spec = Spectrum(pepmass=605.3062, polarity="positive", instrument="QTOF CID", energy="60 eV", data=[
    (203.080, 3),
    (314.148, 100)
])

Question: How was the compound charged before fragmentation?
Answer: [2M+Na]+
Question: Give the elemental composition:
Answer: C15H21N3O3
Question: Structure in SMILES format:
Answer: C(=O)(O)C1(C)CCN(C(=O)c2ccn(C3CCCC3)n2)C1
